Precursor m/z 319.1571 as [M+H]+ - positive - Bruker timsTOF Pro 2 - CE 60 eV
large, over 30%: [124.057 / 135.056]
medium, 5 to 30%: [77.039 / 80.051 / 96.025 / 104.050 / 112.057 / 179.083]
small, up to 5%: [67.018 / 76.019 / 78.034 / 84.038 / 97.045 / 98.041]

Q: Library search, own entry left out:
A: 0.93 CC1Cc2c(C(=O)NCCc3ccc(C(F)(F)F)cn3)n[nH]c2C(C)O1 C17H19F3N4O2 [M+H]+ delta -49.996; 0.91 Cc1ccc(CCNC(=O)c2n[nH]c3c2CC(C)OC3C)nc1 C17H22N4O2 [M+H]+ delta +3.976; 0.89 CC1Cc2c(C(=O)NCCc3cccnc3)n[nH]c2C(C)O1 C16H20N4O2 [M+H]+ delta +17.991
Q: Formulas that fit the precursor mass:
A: C13H20F2N4O3 (-1.6 ppm), C16H19FN4O2 (+1.9 ppm), C13H23ClF4N2 (+3.9 ppm), C19H26S2 (+7.0 ppm), C14H18F4N4 (+9.6 ppm); 37 CHNOPSFCl formulas within 10 ppm
Q: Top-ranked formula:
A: C16H19FN4O2
Q: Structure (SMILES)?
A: CC1Cc2c(C(=O)NCCc3ncccc3F)n[nH]c2C(C)O1
